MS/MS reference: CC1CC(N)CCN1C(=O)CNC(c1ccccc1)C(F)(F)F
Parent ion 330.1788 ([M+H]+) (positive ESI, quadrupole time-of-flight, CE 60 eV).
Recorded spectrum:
91.0549 5
98.0964 7
109.0451 100
139.0364 5
159.0422 64
Ion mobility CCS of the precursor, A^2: 171.9
